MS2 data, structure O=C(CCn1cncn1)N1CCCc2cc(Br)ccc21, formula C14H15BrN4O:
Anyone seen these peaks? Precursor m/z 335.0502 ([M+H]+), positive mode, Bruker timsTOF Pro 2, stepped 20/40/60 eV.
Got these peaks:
big peaks: [159.068 [C8H7N4+] 266.018 [C12H13BrNO+] 131.073 [C9H9N+] 130.066 [C9H8N+] 209.956 [C8H5BrNO+] 335.051 [C14H16BrN4O+]]
mid-size peaks: [117.058 187.100 [C10H11N4+] 237.986 [C10H9BrNO+] 144.045 141.058 [C10H7N+] 103.042 144.082 [C10H10N+] 224.007 [C10H11BrN+] 158.097 [C11H12N+] 131.037 [C6H3N4+]]
CCS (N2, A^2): 175.5
